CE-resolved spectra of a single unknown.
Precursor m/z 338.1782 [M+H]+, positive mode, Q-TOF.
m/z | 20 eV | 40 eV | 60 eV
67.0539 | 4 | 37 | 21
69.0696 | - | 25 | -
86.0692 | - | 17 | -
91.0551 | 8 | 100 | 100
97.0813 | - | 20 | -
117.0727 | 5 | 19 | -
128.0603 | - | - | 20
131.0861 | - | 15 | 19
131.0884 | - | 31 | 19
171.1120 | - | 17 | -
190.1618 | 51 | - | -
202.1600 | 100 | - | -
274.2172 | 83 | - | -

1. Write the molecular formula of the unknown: C18H27NO3S
2. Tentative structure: O=S(=O)(NCC1CCC(c2ccccc2)CC1)C1CCOCC1
